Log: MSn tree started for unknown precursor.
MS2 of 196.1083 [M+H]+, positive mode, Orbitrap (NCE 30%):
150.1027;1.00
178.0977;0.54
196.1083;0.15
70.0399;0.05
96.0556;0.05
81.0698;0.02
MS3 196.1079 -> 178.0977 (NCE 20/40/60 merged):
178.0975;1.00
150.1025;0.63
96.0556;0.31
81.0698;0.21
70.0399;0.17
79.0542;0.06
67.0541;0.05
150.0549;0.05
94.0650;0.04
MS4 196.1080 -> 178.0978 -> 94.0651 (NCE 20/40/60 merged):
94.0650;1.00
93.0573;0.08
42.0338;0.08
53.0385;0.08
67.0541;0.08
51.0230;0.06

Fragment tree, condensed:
C9H14N3O2+ -(H2O)-> C9H12N3O+
FORMULA	C9H13N3O2
SMILES	O=C(O)C1CCC(c2ncn[nH]2)CC1
